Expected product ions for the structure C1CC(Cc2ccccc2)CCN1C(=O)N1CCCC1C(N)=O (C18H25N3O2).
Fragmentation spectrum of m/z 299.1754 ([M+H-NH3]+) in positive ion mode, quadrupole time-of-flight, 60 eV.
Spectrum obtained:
91.055 ... 100; 117.071 ... 12; 115.055 ... 6; 131.086 ... 4; 105.070 ... 3; 65.039 ... 3; 129.069 ... 3
CCS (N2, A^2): 174.4
